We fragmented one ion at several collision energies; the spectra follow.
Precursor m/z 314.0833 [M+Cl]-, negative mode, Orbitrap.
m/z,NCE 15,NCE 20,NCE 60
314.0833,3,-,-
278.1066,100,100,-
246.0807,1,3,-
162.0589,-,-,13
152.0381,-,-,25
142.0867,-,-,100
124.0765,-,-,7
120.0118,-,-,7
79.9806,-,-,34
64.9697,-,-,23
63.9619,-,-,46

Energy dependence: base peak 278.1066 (C11H20NO5S-) at low CE -> 142.0867 (C7H12NO2-) at high CE.
Fragments: 278.1066 C11H20NO5S-; 162.0589 C6H12NO2S-; 152.0381 C4H10NO3S-; 142.0867 C7H12NO2-; 79.9806 H2NO2S-; 64.9697 HO2S-; 63.9619 O2S-
Formula: C11H21NO5S
Smiles: COCC(C)S(=O)(=O)NC1CCC(C(=O)O)CC1
